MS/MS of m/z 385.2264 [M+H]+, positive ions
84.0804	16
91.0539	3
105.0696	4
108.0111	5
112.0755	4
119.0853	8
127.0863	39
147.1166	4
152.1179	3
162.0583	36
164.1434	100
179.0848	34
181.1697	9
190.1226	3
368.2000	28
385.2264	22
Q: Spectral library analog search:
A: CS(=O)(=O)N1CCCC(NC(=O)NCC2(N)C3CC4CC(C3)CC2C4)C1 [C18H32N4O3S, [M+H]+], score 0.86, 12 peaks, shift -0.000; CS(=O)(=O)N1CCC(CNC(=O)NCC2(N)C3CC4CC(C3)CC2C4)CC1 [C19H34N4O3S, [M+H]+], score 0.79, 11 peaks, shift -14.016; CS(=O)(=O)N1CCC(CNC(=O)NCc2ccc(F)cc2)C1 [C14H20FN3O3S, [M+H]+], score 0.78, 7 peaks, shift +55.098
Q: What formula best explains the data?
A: C18H32N4O3S
Q: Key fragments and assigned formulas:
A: 368.2000 C18H30N3O3S+; 179.0848 C6H15N2O2S+; 164.1434 C11H18N+; 162.0583 C6H12NO2S+; 127.0863 C6H11N2O+
Q: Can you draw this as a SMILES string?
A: CS(=O)(=O)N1CCCC1CNC(=O)NCC1(N)C2CC3CC(C2)CC1C3
Q: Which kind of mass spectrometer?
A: Orbitrap ID-X
Q: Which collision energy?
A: NCE 20/30/60 merged
